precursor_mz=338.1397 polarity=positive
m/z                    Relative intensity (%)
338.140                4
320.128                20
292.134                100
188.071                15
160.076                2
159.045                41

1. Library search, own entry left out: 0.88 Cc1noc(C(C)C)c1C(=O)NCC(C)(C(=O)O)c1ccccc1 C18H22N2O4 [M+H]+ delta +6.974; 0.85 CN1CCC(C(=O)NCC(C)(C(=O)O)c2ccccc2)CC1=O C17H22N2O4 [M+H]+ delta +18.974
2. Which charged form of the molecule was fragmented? [M+H]+
3. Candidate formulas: C14H25Cl2N3O2 (+0.1 ppm), C20H19NO4 (+3.0 ppm), C14H21F2NO6 (-3.8 ppm); 55 CHNOPSFCl formulas within 10 ppm
4. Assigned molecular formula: C20H19NO4
5. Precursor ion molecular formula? C20H20NO4+
6. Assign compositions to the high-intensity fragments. 320.128 C20H18NO3+, 292.134 C19H18NO2+, 159.045 C10H7O2+
7. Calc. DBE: 12
8. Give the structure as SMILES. Cc1c(C(=O)NCC(C)(C(=O)O)c2ccccc2)oc2ccccc12
9. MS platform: Bruker timsTOF Pro 2
10. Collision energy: 20 eV
11. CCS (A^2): 178.4
